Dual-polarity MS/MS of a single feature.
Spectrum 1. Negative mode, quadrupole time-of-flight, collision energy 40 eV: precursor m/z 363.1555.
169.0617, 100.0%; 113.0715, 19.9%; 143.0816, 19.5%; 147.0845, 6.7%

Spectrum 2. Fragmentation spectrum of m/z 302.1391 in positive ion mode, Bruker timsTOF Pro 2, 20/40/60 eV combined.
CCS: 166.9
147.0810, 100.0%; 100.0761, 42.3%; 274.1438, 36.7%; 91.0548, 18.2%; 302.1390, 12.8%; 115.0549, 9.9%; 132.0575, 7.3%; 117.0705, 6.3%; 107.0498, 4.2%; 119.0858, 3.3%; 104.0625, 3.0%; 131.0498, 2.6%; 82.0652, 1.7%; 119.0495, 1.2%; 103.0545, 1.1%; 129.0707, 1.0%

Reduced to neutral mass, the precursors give 318.1573 from 363.1555 as [M+HCOO]-, 318.1584 from 302.1391 as [M+H-NH3]+.
Formula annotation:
C17H22N2O4
Which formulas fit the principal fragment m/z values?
from the [M+HCOO]- precursor, 169.0617 C7H9N2O3-, 143.0816 C6H11N2O2-, 113.0715 C5H9N2O-
Annotated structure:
COc1ccc2c(c1)C(C(=O)N1CCOC(C)C1C(N)=O)CC2
